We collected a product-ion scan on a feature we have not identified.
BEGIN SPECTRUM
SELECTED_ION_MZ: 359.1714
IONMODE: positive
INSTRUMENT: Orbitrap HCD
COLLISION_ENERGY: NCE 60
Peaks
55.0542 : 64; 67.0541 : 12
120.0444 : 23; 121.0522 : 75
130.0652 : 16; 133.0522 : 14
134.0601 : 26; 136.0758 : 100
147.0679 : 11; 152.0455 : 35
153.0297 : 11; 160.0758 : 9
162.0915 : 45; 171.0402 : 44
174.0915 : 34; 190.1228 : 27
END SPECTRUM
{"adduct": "[M+H]+", "formula": "C18H22N4O4", "smiles": "COc1ccccc1N1CCC(NC(=O)c2cn(C)c(=O)[nH]c2=O)CC1"}
